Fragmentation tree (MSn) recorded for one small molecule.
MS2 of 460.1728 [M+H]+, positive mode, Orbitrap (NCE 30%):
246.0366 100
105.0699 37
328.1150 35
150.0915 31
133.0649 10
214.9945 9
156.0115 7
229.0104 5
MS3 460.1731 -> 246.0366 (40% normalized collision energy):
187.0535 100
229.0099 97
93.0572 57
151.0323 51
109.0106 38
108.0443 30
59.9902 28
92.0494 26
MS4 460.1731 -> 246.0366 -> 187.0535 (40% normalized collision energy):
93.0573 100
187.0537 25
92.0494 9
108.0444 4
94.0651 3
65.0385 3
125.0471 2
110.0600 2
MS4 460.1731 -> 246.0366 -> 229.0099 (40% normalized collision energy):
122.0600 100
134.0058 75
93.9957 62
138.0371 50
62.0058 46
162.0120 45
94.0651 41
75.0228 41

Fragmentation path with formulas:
C23H30N3O3S2+ -(C15H18O)-> C8H12N3O2S2+ -(CHNS)-> C7H11N2O2S+
C23H30N3O3S2+ -(C15H18O)-> C8H12N3O2S2+ -(H3N)-> C8H9N2O2S2+
What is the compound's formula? C23H29N3O3S2
Write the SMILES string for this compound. CN(C1CCCCC1)S(=O)(=O)c1ccc(NC(=S)NC(=O)CCc2ccccc2)cc1
